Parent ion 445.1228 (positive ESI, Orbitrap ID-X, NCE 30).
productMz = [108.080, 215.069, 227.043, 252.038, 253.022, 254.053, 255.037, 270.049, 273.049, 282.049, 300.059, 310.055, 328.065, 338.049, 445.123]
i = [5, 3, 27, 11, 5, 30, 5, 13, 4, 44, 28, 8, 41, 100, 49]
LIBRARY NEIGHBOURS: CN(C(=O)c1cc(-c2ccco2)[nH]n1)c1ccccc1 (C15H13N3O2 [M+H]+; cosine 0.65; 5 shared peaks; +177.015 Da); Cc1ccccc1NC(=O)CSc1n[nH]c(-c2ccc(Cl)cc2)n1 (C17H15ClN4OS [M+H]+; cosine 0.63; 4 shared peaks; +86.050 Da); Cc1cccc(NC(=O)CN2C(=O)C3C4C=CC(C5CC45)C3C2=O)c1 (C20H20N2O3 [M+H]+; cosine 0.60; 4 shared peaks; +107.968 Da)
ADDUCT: [M+H]+
FORMULA: C20H15F3N6O3
SMILES: CN(C(=O)Cn1cnc2c(nnn2-c2ccc(OC(F)(F)F)cc2)c1=O)c1ccccc1
